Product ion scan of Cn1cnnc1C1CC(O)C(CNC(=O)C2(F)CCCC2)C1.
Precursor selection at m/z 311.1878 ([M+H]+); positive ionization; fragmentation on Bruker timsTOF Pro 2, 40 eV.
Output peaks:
79.055 = 3; 84.056 = 7; 95.049 = 18; 147.079 = 8; 149.095 = 4;
150.103 = 4; 162.103 = 100; 179.130 = 30; 180.122 = 7; 189.114 = 7;
197.141 = 5; 205.109 = 10; 207.125 = 7; 223.120 = 3; 245.177 = 3;
273.171 = 6
CCS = 172.9
